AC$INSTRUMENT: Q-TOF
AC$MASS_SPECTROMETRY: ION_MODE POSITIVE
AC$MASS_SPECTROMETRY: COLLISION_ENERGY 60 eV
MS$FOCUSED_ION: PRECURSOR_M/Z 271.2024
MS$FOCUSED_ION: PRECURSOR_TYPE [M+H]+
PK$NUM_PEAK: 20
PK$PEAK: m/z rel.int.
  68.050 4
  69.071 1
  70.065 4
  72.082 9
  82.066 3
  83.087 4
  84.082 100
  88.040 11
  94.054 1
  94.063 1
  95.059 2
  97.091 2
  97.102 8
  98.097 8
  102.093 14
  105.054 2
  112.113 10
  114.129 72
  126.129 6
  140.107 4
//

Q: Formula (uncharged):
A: C14H26N2O3
Q: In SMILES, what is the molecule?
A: N1(C(=O)CNC(CCC)C(=O)O)CC(C)CC(C)C1
Q: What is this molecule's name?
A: 2-{[2-(3,5-dimethylpiperidin-1-yl)-2-oxoethyl]amino}pentanoic acid
